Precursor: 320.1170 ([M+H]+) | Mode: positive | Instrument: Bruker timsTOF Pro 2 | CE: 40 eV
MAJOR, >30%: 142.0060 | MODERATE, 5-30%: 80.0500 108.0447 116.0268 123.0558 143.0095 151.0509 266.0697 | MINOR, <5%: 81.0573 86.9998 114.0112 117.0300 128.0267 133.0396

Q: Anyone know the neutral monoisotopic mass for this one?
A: 319.1088
Q: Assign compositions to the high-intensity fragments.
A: 151.0509 C7H7N2O2+, 142.0060 C6H5ClNO+, 116.0268 C5H7ClN+
Q: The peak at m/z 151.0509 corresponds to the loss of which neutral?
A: C9H12ClN
Q: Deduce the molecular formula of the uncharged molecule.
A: C16H18ClN3O2
Q: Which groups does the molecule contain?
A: amide, pyridine, aryl chloride
Q: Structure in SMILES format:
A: Cn1cc(Cl)cc1C(=O)NCc1ccnc(OCC2CC2)c1
